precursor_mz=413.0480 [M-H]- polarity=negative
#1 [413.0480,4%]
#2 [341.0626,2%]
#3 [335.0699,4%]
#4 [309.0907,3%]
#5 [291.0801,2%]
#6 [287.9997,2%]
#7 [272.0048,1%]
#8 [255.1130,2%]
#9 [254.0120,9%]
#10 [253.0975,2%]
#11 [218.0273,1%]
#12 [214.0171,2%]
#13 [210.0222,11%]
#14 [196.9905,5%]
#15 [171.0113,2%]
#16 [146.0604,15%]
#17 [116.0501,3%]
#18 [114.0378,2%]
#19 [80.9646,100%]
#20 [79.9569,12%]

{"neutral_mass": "414.0555", "formula": "C16H18N2O7S2", "fragments": "254.0120 C10H8NO5S-; 210.0222 C9H8NO3S-; 146.0604 C9H8NO-; 80.9646 HO3S-; 79.9569 O3S-", "name": "Sulbenicillin", "smiles": "C1(=O)C(NC(=O)C(c2ccccc2)S(=O)(=O)O)C2SC(C)(C)C(C(=O)O)N12", "instrument": "Orbitrap ID-X", "collision_energy": "NCE 30%"}
